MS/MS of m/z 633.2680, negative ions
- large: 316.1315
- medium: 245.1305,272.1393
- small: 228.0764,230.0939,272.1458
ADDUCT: [2M-H]-
FORMULA: C16H19N3O4
SMILES: CCOc1ccc(C(=O)Nc2cnn(C(C)(C)C(=O)O)c2)cc1
INSTRUMENT: Bruker timsTOF Pro 2
COLLISION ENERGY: stepped 20/40/60 eV
CCS: 251.4
